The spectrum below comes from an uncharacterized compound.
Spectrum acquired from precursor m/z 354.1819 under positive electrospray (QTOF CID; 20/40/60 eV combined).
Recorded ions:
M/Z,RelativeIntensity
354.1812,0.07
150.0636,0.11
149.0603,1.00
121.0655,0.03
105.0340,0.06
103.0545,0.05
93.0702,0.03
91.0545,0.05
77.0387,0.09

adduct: [M+H]+
formula: C20H23N3O3
smiles: CN1C(=O)CC(CNCc2cccc3c2OCCO3)C1c1ccncc1
